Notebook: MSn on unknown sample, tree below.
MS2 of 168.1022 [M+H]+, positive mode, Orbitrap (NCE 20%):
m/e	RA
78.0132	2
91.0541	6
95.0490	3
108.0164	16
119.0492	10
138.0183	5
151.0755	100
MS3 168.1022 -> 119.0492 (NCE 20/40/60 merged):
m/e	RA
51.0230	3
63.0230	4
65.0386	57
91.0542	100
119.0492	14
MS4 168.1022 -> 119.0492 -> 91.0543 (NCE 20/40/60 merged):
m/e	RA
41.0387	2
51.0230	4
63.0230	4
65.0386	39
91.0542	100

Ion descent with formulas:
C9H14NO2+ -(CH7NO)-> C8H7O+ -(CO)-> C7H7+
Q: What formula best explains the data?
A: C9H13NO2
Q: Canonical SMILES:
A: COc1cc(CCN)ccc1O
Q: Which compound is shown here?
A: 4-(2-Aminoethyl)-2-methoxyphenol
Q: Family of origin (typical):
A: Cactaceae
